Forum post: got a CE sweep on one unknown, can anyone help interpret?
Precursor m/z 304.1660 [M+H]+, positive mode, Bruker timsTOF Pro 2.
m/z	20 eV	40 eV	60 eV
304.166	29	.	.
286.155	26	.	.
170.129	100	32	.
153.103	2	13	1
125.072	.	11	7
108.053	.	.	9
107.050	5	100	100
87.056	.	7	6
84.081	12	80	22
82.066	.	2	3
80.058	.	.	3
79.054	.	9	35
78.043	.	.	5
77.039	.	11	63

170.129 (C8H16N3O+) rules the low-energy spectrum, and 107.050 (C7H7O+) rules the high-energy one.
fragments: 286.155 C16H20N3O2+; 170.129 C8H16N3O+; 153.103 C8H13N2O+; 125.072 C6H9N2O+; 107.050 C7H7O+; 84.081 C5H10N+; 79.054 C6H7+; 77.039 C6H5+
formula: C16H21N3O3
name: 1-{1-[2-(2-hydroxyphenyl)acetyl]piperidin-4-yl}imidazolidin-2-one
smiles: O=C(Cc1ccccc1O)N1CCC(N2CCNC2=O)CC1
